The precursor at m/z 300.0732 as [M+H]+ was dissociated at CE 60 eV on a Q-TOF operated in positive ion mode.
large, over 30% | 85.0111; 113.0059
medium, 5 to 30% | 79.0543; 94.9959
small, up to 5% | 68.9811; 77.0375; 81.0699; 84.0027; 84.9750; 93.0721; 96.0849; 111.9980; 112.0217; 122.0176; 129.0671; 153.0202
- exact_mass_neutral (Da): 299.0650
- Predicted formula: C13H17NO3S2
- Which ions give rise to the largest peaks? 94.9959 C5H3S+, 85.0111 C4H5S+, 84.0027 C4H4S+, 79.0543 C6H7+
- Please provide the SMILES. CS(=O)(=O)c1ccc(CNC(=O)C2CC2C2CC2)s1
